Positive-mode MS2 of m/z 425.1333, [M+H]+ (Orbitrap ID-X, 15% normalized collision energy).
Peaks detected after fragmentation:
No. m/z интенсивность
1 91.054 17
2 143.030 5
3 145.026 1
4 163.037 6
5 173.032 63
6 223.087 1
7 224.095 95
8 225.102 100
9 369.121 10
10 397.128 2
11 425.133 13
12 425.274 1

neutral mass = 424.1259
precursor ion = C21H16F3N6O+
formula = C21H15F3N6O
groups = amide, benzene ring, pyridine, trifluoromethyl
smiles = FC(F)(F)c1ccc(-n2nnc(C(=O)N(Cc3ccccc3)c3ccccn3)n2)cc1
